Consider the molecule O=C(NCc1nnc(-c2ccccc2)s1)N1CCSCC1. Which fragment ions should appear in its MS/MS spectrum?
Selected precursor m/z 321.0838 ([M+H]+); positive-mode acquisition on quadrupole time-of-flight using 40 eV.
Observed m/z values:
70.030: 34, 76.022: 32, 87.027: 69, 103.055: 102, 104.053: 162, 121.011: 999, 130.033: 227, 147.027: 37, 163.034: 22, 175.033: 760, 218.039: 158.
Collision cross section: 177.6
